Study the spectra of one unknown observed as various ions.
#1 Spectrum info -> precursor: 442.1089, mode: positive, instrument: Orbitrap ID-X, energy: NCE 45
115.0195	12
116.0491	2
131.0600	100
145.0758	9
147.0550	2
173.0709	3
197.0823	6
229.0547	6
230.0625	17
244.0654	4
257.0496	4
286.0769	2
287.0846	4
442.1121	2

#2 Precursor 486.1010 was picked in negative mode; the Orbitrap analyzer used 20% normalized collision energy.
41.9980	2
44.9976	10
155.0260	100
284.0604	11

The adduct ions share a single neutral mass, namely 441.1016 from 442.1089 as [M+H]+, 441.1028 from 486.1010 as [M+HCOO]-.
Q: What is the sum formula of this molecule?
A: C21H20ClN5O2S
Q: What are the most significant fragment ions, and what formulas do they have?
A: from the [M+HCOO]- precursor, 284.0604 C13H10N5OS-
Q: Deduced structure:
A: c1cc(CNC(=O)COc2c(C)cc(C)cc2Cl)ccc1-c1nn2c(C)nnc2s1
